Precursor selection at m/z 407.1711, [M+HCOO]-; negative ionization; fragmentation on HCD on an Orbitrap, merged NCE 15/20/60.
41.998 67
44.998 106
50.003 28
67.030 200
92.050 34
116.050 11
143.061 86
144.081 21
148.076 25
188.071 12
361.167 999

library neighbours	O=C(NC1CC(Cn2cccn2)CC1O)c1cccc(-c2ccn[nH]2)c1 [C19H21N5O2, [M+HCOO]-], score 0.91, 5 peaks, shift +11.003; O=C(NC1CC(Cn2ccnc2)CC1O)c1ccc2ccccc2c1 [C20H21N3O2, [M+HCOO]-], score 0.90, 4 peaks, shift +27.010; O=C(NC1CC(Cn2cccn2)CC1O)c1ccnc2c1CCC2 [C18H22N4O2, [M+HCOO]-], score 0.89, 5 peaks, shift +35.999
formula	C21H22N4O2
fragments	361.167 C21H21N4O2-; 143.061 C9H7N2-; 67.030 C3H3N2-; 41.998 CNO-
diagnostic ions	41.998 = cyanate
groups	amide, benzene ring, imidazole
smiles	Cc1cc(C)cc(C(=O)NCC(=O)NCc2ccccc2-n2ccnc2)c1
